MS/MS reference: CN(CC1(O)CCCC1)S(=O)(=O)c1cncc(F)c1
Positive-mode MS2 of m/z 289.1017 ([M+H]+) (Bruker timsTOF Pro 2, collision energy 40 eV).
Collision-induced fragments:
#m/z (Th) | relative abundance | Annotation
96.0245 | 100 | C5H3FN+
98.0402 | 77 | C5H5FN+
162.0022 | 46 | C5H5FNO2S+
114.0352 | 40 | 
191.0291 | 33 | C6H8FN2O2S+
110.0966 | 32 | C7H12N+
81.0699 | 30 | C6H9+
79.0546 | 26 | C6H7+
